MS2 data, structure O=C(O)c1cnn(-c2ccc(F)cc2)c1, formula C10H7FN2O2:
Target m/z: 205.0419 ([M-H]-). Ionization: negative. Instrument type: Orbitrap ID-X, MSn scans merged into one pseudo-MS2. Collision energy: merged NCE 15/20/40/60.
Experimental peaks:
- +++ [>30%]: 134.0408, 161.0517
- ++ [5-30%]: 110.0408, 114.0347, 40.0190, 205.0413, 50.0033
- + [<5%]: 90.0346, 64.0190
